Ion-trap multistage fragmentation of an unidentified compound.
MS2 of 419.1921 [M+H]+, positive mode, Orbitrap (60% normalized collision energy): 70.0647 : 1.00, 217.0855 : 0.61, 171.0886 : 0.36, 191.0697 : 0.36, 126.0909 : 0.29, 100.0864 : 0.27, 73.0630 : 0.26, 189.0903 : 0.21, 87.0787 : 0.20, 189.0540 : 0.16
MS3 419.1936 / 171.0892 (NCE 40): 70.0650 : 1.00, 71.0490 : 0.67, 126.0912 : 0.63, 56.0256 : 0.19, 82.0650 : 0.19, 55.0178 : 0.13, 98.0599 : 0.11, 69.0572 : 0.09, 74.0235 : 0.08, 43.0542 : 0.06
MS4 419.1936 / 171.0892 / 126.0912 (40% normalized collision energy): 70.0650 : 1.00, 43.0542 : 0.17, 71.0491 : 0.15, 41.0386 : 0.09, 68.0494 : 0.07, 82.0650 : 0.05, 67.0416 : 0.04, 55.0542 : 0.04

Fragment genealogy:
C20H27N4O6+, minus C12H14N3O3 gives C8H13NO3+, minus CHO2 gives C7H12NO+
1. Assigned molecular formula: C20H26N4O6
2. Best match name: EiM08-08824
3. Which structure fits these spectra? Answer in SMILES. CCc1cc(=O)oc2cc(OC(C)C(=O)NC(CCCN=C(N)N)C(=O)O)ccc12
